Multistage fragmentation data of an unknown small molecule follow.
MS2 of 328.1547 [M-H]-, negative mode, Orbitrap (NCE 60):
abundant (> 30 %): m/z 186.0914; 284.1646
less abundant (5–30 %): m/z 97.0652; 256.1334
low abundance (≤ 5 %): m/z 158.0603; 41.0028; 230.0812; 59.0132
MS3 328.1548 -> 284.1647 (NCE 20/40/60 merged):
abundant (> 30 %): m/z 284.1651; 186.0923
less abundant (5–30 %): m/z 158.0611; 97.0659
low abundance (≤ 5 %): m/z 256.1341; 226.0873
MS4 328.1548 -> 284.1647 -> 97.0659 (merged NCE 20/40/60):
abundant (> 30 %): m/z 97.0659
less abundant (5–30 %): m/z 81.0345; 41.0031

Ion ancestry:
C19H22NO4- -(CO2)-> C18H22NO2- -(C12H13NO)-> C6H9O-
- Best-fit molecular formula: C19H23NO4
- Top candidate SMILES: CC(C)(CC(=O)O)CC(=O)Nc1ccc2oc3c(c2c1)CCCC3
